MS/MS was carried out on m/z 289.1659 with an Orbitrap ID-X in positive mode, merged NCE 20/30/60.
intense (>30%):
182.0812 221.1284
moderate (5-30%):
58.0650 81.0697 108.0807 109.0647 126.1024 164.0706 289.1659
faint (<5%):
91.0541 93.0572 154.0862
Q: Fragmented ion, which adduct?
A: [M+H]+
Q: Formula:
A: C15H20N4O2
Q: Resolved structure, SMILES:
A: CCc1[nH]c(=O)c(C(=O)N(C)CCn2cccn2)cc1C
